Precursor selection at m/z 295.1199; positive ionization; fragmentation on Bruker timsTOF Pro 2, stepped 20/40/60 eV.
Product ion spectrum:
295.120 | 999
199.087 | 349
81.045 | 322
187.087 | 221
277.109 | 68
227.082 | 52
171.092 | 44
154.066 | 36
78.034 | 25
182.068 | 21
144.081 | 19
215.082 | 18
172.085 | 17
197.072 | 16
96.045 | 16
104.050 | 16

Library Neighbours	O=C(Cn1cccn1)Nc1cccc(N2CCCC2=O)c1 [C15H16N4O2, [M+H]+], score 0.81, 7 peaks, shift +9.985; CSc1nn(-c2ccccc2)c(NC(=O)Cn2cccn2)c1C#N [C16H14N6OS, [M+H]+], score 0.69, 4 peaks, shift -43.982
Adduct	[M+H]+
Candidate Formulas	C10H20Cl2N6 (-0.1 ppm), C14H19N2O3P (-2.4 ppm), C16H14N4O2 (+3.2 ppm), C11H12F2N8 (-9.1 ppm); 33 CHNOPSFCl formulas within 10 ppm
Formula	C16H14N4O2
Fragments	199.087 C12H11N2O+, 187.087 C11H11N2O+, 81.045 C4H5N2+
Groups	amide; benzene ring; pyridine; pyrazole
Smiles	O=C(Cn1cccn1)Nc1cccc(Oc2ccccn2)c1
